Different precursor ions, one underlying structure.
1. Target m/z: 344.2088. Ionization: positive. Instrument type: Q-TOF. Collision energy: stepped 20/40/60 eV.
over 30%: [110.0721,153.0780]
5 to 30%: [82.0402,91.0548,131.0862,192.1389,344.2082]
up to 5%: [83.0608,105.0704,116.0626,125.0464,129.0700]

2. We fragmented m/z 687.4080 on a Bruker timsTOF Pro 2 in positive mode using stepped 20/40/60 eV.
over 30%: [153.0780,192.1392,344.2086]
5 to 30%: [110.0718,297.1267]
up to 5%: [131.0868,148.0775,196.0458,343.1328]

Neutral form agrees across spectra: 343.2015 from 344.2088 as [M+H]+; 343.2004 from 687.4080 as [2M+H]+.
Formula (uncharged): C18H25N5O2
Which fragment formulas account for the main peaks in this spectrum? from the [M+H]+ precursor, 192.1389 C12H18NO+; 153.0780 C6H9N4O+; 131.0862 C10H11+; 110.0721 C5H8N3+; 82.0402 C3H4N3+
Annotation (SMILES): CCn1cnnc1CNC(=O)N1CCOC(CCc2ccccc2)C1
Compound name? N-[(4-ethyl-4H-1,2,4-triazol-3-yl)methyl]-2-(2-phenylethyl)morpholine-4-carboxamide
